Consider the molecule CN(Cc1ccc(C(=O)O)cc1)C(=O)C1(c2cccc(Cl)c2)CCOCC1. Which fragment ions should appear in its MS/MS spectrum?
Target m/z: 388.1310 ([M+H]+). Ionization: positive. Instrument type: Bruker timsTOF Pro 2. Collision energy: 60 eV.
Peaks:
strong (>30%): 130.0780 107.0499 125.0151 142.0776 103.0557 135.0452 139.0323
medium (5-30%): 128.0614 115.0532 137.0136 127.0542 116.0606
CCS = 189.8
